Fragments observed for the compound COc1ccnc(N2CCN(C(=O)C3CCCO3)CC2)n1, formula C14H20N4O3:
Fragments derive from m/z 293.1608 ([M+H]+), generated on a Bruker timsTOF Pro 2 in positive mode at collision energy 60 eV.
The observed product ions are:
[152.0827 100] C7H10N3O+;[109.0401 59] C5H5N2O+;[83.0604 26] C4H7N2+;[95.0606 24] C5H7N2+;[71.0495 22] C4H7O+;[96.0446 18] C5H6NO+;[178.0975 16] C9H12N3O+;[124.0885 15] C6H10N3+
